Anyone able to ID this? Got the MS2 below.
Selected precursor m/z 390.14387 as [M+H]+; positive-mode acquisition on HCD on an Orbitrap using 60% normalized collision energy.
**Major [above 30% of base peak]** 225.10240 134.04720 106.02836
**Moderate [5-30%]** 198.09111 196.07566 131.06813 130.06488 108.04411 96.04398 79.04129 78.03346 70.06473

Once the [M+H]+ adduct is accounted for, M = 390.14387 - 1.0073 = 389.1366 Da.
Candidates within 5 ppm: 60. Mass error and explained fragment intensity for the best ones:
C16H20N7O3P +0.2 ppm, 100%
C17H20ClN7O2 -0.3 ppm, 100%
C12H17F2N9O4 -1.4 ppm, 100%
C22H19N3O4 -2.5 ppm, 100%
Fragment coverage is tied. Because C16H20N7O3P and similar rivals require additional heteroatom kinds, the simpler C22H19N3O4 is chosen (-2.5 ppm; RDBE 15).
Fragment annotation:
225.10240 C14H13N2O+, loss of C8H7NO3
134.04720 C7H6N2O+, loss of C15H14NO3
130.06488 C9H8N+, loss of C13H12N2O4
106.02836 C6H4NO+, loss of C16H16N2O3
78.03346 C5H4N+, loss of C17H16N2O4
Record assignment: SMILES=O=C(NC(Cc1ccccc1)C(=O)Nc1ccc2c(c1)OCO2)c1cccnc1; formula=C22H19N3O4
